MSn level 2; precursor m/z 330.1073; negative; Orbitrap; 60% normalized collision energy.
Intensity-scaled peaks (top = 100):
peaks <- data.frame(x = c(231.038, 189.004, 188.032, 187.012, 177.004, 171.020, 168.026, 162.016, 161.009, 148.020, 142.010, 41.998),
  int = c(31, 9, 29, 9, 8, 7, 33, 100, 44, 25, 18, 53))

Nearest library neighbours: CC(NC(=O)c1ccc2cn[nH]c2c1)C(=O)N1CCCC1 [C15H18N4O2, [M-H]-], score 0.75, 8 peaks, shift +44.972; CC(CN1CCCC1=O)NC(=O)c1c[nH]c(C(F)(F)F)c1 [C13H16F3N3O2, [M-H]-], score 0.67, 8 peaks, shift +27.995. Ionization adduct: [M-H]-. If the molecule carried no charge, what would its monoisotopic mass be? 331.1144. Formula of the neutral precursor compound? C14H16F3N3O3. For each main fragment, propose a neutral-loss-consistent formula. 171.020 C9H3N2O2-, 41.998 CNO-. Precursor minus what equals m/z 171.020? C5H12F3NO. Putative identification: 6-oxo-N-[(2S)-1-oxo-1-(pyrrolidin-1-yl)propan-2-yl]-5-(trifluoromethyl)-1,6-dihydropyridine-3-carboxamide. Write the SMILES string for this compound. c1[nH]c(=O)c(C(F)(F)F)cc1C(=O)NC(C)C(=O)N1CCCC1.
